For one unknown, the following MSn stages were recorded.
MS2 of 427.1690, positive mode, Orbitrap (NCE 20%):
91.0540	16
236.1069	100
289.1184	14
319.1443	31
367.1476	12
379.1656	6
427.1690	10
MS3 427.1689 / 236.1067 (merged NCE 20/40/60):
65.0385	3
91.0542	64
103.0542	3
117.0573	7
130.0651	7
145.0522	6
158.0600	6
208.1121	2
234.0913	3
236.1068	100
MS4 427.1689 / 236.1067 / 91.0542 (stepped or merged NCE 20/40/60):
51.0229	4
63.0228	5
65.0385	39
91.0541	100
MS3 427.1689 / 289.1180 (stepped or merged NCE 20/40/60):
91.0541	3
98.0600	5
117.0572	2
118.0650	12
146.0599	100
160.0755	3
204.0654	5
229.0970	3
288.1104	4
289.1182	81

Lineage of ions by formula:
C23H27N2O4S+, minus C7H13NO3S gives C16H14NO+, minus C9H7NO gives C7H7+
C23H27N2O4S+, minus C8H10S gives C15H17N2O4+
{"adduct": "[M+H]+", "formula": "C23H26N2O4S", "smiles": "COC(=O)C(CCSC)NC(=O)Cn1ccc2cc(OCc3ccccc3)ccc21"}
